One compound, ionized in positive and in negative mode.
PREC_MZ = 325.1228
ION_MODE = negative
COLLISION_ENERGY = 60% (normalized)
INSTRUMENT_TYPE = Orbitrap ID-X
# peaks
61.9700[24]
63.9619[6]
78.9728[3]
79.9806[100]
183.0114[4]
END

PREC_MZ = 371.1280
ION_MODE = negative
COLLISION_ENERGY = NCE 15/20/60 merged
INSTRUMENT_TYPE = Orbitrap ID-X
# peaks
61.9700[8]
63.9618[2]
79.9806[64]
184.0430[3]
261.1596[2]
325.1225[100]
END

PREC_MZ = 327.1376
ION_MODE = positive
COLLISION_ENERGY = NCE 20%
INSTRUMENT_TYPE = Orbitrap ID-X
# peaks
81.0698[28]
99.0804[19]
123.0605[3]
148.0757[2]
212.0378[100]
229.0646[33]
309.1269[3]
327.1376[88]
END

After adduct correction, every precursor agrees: 326.1301 from 325.1228 as [M-H]-; 326.1298 from 371.1280 as [M+HCOO]-; 326.1303 from 327.1376 as [M+H]+.
1. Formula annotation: C15H22N2O4S
2. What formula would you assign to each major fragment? from the [M+HCOO]- precursor, 325.1225 C15H21N2O4S-; 79.9806 H2NO2S-; 61.9700 NOS-
3. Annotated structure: Cc1cc(C(=O)NC2CCCOCC2)cc(S(N)(=O)=O)c1C
